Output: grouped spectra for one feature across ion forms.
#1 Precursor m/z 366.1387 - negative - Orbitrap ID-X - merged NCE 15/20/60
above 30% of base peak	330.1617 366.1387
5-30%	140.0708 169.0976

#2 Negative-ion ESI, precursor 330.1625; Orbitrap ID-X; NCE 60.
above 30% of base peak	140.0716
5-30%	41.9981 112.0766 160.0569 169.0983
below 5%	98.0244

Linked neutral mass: 331.1693 from 366.1387 as [M+Cl]-, 331.1698 from 330.1625 as [M-H]-
Formula	C18H22FN3O2
Fragments	from the [M-H]- precursor, 169.0983 C8H13N2O2-; 160.0569 C10H7FN-; 140.0716 C7H10NO2-; 112.0766 C6H10NO-; 41.9981 CNO-
Smiles	C1C(C(=O)NC(C)C)CC(=O)N1CCc1c[nH]c2ccc(F)cc12
